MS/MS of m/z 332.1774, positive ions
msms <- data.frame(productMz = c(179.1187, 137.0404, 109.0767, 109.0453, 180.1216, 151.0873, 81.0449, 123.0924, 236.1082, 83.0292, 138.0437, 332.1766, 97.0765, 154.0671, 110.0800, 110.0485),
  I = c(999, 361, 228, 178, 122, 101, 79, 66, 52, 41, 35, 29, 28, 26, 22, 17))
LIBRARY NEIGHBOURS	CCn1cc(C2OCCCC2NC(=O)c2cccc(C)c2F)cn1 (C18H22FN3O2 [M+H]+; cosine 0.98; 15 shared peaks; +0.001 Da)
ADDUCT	[M+H]+
NEUTRAL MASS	331.1696
FORMULA	C18H22FN3O2
SMILES	C1COC(c2cnn(CC)c2)C(NC(=O)c2cc(C)ccc2F)C1
INSTRUMENT	Bruker timsTOF Pro 2
COLLISION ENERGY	stepped 20/40/60 eV
CCS	180.3
